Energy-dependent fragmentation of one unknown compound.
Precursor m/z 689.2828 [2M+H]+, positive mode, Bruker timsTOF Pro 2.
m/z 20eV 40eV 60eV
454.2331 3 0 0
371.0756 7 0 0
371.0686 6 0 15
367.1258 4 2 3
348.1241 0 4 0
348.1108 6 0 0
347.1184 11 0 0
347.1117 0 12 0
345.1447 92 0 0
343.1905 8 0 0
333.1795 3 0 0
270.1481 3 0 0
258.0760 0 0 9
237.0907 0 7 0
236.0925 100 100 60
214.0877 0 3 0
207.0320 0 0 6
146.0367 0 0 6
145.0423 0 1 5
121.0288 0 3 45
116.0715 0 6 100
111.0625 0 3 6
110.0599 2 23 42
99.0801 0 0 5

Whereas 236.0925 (C12H14NO4+) is the most intense fragment under gentle conditions, 116.0715 (C5H10NO2+) prevails under harsh ones.
{"formula": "C18H20N2O5", "smiles": "Cc1noc(C)c1COc1ccccc1C(=O)N1CCC(C(=O)O)C1"}
